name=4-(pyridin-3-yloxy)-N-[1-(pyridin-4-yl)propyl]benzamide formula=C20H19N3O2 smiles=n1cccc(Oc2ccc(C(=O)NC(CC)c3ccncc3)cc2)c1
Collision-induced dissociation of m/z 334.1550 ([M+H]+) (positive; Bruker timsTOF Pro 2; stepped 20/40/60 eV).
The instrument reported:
80.0498;14 = C5H6N+
107.0608;54 = C6H7N2+
115.0545;11
120.0812;6 = C8H10N+
141.0576;12 = C10H7N+
142.0650;12 = C10H8N+
170.0603;6 = C11H8NO+
171.0680;7 = C11H9NO+
198.0555;58 = C12H8NO2+
305.1160;3 = C18H15N3O2+
334.1556;100 = C20H20N3O2+
Ion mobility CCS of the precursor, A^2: 194.6
